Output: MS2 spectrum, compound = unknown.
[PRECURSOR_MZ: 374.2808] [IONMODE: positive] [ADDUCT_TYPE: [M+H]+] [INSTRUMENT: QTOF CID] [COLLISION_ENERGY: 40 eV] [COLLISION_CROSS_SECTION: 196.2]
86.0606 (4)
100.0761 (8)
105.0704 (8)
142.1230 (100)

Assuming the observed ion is [M+H]+, M is 374.2808 - 1.0073 = 373.2735 Da.
15 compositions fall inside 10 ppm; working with C22H35N3O2 (+1.6 ppm; RDBE 7).
Working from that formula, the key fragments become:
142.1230 C8H16NO+, loss of C14H20N2O
105.0704 C8H9+, loss of C14H27N3O2
100.0761 C5H10NO+, loss of C17H26N2O; methylene-morpholinium
86.0606 C4H8NO+, loss of C18H28N2O
Fragment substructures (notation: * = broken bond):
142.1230 *C1COCCN1CCCC
105.0704 *Cc1cccc(C)c1
100.0761 *CN1CCOCC1*
86.0606 *C1COCCN1*
Conclusion: 4-butyl-N-{1-[(3-methylphenyl)methyl]piperidin-4-yl}morpholine-3-carboxamide, C22H35N3O2, CCCCN1CCOCC1C(=O)NC1CCN(Cc2cccc(C)c2)CC1.
